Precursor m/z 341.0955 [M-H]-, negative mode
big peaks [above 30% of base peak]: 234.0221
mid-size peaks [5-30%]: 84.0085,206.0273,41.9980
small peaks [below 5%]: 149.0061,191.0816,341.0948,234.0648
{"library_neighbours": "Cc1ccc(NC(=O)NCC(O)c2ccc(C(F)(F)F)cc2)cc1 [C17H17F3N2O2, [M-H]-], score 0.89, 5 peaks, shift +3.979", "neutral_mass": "342.1038", "formula": "C18H18N2O3S", "fragments": "234.0221 C11H8NO3S-, 206.0273 C10H8NO2S-, 149.0061 C8H5OS-, 84.0085 C3H2NO2-, 41.9980 CNO-", "smiles": "Cc1ccccc1NC(=O)NCC(O)c1ccc(-c2ccco2)s1", "instrument": "Orbitrap ID-X", "collision_energy": "NCE 15"}
